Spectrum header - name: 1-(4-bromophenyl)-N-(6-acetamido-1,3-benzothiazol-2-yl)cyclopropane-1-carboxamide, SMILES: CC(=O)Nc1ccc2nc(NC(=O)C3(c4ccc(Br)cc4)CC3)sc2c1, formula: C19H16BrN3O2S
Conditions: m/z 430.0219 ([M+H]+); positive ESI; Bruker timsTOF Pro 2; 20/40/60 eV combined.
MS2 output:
(116.0624, 100);(430.0231, 20);(115.0547, 12);(194.9809, 5)
Ion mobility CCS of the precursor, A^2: 199.9
